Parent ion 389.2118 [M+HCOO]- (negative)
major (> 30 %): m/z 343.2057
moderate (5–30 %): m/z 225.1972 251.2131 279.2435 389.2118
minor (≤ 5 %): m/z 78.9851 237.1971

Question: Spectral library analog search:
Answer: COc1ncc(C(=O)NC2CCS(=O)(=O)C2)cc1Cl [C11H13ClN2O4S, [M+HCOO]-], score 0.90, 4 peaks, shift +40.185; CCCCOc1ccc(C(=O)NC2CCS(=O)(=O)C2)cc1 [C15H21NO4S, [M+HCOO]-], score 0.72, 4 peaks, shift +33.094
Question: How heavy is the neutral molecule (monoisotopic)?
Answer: 344.2134
Question: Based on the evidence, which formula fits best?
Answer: C17H32N2O3S
Question: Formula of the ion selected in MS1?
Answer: C18H33N2O5S-
Question: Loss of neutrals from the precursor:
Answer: CH2O2 (formic acid from the adduct) to 343.2057
Question: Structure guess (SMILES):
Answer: CC(C)(C)C1CCCC(NC(=O)CN2CCS(=O)(=O)CC2)CC1
Question: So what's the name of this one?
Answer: N-(4-tert-butylcycloheptyl)-2-(1,1-dioxo-1lambda6-thiomorpholin-4-yl)acetamide
Question: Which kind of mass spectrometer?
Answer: Bruker timsTOF Pro 2
Question: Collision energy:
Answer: stepped 20/40/60 eV
Question: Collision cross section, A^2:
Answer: 196.3
